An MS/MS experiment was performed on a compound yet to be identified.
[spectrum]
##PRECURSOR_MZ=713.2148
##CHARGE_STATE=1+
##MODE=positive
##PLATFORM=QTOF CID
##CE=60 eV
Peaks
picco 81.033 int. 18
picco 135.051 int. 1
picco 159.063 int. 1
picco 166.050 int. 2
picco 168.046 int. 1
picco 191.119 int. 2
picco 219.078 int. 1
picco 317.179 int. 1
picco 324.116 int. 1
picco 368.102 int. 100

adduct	[2M+Na]+
formula	C17H16FN3O4
smiles	CN(Cc1ccco1)C(=O)Cn1c(Cc2ccc(F)cc2)noc1=O
